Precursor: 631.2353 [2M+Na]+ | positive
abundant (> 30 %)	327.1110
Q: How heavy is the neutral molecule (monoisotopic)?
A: 304.1223
Q: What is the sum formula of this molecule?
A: C16H17FN2O3
Q: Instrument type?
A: Bruker timsTOF Pro 2
Q: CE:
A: 20/40/60 eV combined
Q: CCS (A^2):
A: 238.2
